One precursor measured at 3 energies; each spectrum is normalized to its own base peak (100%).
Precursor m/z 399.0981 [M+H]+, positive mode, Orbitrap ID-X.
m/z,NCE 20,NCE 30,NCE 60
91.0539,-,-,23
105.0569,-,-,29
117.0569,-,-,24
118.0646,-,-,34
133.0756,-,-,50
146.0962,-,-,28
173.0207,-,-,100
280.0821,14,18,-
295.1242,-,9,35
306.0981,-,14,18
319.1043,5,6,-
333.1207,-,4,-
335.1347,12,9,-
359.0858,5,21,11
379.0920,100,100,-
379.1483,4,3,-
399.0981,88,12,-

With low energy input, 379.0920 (C18H17F2N2O3S+) is the prominent product ion; with high energy input, 173.0207 (C8H4F3O+) is.
1. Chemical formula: C18H17F3N2O3S
2. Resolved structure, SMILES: O=C(Nc1ccc(N2CCCCS2(=O)=O)cc1)c1ccccc1C(F)(F)F
